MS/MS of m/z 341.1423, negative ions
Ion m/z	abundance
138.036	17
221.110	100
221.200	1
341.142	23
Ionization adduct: [M-H]-
Which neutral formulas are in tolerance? C9H21F2N8O2P (+0.8 ppm), C12H27ClN4O3S (+1.0 ppm), C18H19FN4O2 (+1.1 ppm), C14H24F2O7 (+1.7 ppm), C13H17F3N8 (-9.5 ppm); 53 CHNOPSFCl formulas within 10 ppm
Give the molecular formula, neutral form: C18H19FN4O2
Elemental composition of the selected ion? C18H18FN4O2-
Assigned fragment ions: 221.110 C12H14FN2O-, 138.036 C7H5FNO-
Structure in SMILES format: O=C(Nc1ccncc1)N1CCCN(C(=O)c2ccc(F)cc2)CC1
Instrument: Bruker timsTOF Pro 2
Collision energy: 20 eV
Collision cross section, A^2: 178.8
